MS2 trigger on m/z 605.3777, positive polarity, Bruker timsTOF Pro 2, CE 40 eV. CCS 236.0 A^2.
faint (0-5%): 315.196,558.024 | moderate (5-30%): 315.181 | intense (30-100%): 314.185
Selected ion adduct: [2M+Na]+. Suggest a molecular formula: C16H25N3O2. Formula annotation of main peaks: 314.185 C16H25N3NaO2+. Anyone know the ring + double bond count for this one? 6.
